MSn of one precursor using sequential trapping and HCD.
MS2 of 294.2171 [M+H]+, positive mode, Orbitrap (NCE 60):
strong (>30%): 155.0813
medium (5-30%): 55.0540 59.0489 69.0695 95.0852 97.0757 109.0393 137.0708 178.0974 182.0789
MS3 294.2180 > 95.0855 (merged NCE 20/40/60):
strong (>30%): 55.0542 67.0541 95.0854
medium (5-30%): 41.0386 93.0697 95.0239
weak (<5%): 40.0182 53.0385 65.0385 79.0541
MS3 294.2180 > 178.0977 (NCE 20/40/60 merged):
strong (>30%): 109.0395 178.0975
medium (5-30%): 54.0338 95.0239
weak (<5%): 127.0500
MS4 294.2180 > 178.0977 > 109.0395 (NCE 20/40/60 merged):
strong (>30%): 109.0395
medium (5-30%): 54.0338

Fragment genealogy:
C16H28N3O2+ -(C9H17N3O2)-> C7H11+
C16H28N3O2+ -(C7H16O)-> C9H12N3O+
{"formula": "C16H27N3O2", "smiles": "CCn1nc(C(C)C)cc1C(=O)NC1CCOC(C)(C)C1"}
